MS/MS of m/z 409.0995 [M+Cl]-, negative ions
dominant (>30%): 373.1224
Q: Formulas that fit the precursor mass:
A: C19H22N2O4S (+0.2 ppm), C22H19ClN4 (+0.7 ppm), C18H24ClFO5 (+1.3 ppm), C13H28Cl2N4O2S (-2.4 ppm), C22H21F3S (-4.0 ppm); 62 CHNOPSFCl formulas within 5 ppm
Q: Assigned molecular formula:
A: C19H22N2O4S
Q: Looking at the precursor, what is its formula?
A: C19H22ClN2O4S-
Q: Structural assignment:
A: O=C(Cc1ccccc1)Nc1ccc(S(=O)(=O)NCC2CCCO2)cc1
Q: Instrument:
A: Orbitrap ID-X
Q: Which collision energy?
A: NCE 20%
